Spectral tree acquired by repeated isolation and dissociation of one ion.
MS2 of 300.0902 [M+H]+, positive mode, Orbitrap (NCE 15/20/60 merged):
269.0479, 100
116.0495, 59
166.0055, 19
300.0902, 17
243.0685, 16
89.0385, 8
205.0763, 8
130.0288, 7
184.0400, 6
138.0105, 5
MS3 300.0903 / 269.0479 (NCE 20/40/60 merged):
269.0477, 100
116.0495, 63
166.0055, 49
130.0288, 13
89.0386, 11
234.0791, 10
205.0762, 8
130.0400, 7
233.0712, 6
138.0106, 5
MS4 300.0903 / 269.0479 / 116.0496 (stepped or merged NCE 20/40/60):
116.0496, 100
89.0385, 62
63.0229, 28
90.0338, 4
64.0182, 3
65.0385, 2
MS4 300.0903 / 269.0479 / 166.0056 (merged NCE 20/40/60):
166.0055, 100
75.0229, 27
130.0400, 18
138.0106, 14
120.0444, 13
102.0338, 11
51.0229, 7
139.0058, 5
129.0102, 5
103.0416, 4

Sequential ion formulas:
C16H15ClN3O+, minus CH5N gives C15H10ClN2O+, minus C7H4ClNO gives C8H6N+
C16H15ClN3O+, minus CH5N gives C15H10ClN2O+, minus C7H5N gives C8H5ClNO+
Predicted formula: C16H14ClN3O. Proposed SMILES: CNC(=O)c1cc(Cl)ccc1NCc1ccc(C#N)cc1.
